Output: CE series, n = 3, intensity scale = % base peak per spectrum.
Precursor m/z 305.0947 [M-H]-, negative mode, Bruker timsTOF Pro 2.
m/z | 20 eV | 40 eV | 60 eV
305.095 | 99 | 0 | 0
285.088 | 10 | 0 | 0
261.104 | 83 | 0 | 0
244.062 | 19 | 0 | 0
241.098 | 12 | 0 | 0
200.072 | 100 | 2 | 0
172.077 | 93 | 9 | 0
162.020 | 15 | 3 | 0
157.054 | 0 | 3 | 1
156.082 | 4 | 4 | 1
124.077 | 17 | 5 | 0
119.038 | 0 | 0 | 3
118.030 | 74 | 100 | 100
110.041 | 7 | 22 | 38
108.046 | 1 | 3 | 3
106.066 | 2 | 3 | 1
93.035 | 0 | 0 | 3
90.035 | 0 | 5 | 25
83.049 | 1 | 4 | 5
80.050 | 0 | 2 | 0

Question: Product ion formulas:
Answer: 261.104 C14H14FN2O2-; 241.098 C14H13N2O2-; 162.020 C8H4NO3-; 124.077 C7H10NO-; 118.030 C7H4NO-; 110.041 C6H5FN-; 90.035 C6H4N-
Question: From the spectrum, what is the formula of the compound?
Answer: C15H15FN2O4
Question: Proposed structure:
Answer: Cc1noc(C)c1C(C)C(=O)Nc1cc(C(=O)O)ccc1F
